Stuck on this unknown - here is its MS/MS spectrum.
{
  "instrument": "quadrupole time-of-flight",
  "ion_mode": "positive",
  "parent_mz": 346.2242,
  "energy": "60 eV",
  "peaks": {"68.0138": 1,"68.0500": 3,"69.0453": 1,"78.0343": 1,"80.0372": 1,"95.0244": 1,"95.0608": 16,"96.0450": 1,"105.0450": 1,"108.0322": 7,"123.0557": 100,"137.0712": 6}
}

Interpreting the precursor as [M+H]+ gives M = 346.2242 - 1.0073, i.e. 345.2169 Da.
Accurate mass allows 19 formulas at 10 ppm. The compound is C18H27N5O2 (+1.3 ppm, 8 rings plus double bonds).
Taking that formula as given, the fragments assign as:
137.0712 C7H9N2O+, loss of C11H19N3O
123.0557 C6H7N2O+, loss of C12H21N3O
95.0608 C5H7N2+, loss of C13H21N3O2
Structural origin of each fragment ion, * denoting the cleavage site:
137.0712 *Cc1cc2n(n1)CCCO2
123.0557 *c1cc2n(n1)CCCO2
95.0608 *c1cnn(*)c1CC
Solution: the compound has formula C18H27N5O2 and SMILES CCc1c(C(=O)NCc2cc3n(n2)CCCO3)cnn1C(CC)CC.
